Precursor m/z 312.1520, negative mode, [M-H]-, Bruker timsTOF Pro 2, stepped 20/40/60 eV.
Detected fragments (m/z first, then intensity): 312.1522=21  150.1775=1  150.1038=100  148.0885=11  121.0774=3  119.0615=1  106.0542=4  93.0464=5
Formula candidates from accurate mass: C18H20FN3O (+0.8 ppm), C8H21F2N9S (-5.1 ppm), C13H26F2NO3P (-8.2 ppm); 28 CHNOPSFCl formulas within 10 ppm. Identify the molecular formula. C18H20FN3O. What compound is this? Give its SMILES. O=C(C1CCc2cc(F)ccc21)N1CCC(c2ncc[nH]2)CC1.
